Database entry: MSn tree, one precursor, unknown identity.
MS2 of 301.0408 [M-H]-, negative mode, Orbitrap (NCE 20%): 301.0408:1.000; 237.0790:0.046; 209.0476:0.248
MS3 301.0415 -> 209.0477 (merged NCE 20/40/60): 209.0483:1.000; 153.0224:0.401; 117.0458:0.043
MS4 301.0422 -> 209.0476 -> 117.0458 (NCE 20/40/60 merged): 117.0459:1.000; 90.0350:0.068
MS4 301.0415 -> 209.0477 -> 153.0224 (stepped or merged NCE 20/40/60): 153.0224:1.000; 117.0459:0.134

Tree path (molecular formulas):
C12H14ClN2O3S- -(C2H4O2S)-> C10H10ClN2O- -(C3H5ClO)-> C7H5N2-
C12H14ClN2O3S- -(C2H4O2S)-> C10H10ClN2O- -(C3H4O)-> C7H6ClN2-
Question: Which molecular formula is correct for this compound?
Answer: C12H15ClN2O3S
Question: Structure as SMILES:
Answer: N(C(=O)CC)c1ccc(Cl)c(N2CCCS2(=O)=O)c1
